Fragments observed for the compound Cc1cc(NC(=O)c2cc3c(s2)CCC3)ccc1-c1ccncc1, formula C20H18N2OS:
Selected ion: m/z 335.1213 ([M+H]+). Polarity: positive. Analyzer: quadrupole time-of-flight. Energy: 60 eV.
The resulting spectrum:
STRONG [30-100%]: m/z 151.022 [C8H7OS+]	211.087 [C13H11N2O+]
MEDIUM [5-30%]: m/z 77.039 [C6H5+]	79.055	123.027 [C7H7S+]	143.074	156.082 [C11H10N+]	157.089	184.100 [C12H12N2+]	185.108 [C12H13N2+]	186.093
WEAK [0-5%]: m/z 141.071	167.074 [C12H9N+]	168.081 [C12H10N+]	170.085 [C11H10N2+]	183.093 [C12H11N2+]	209.071 [C13H9N2O+]
Collision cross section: 195.1
